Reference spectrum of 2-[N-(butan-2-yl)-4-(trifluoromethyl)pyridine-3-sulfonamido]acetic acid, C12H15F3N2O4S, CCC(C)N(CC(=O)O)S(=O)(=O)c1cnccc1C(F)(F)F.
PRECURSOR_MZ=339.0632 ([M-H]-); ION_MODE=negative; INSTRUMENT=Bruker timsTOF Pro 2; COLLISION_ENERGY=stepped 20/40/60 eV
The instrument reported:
(146.022,100)
(161.108,3)
(162.017,12)
(209.984,20)
(225.070,3)
(281.058,6)
(339.065,3)
Ion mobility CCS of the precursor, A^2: 165.3
